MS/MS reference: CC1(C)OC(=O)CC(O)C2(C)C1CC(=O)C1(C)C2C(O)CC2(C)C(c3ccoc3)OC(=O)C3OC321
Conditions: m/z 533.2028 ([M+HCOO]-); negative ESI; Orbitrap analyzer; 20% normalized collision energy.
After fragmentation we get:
>30% | 44.9979 [CHO2-] / 59.0134 [C2H3O2-] / 427.1759 [C24H27O7-] / 445.1853 [C24H29O8-]
